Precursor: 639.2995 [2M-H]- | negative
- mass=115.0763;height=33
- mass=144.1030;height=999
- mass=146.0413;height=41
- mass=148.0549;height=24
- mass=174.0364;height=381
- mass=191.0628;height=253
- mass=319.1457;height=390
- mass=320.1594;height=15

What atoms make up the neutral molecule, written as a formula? C17H21FN2O3. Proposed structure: C(C)C(CC)(CNC(=O)Cc1c[nH]c2ccc(F)cc12)C(=O)O. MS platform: Bruker timsTOF Pro 2. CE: 60 eV. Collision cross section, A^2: 241.4.
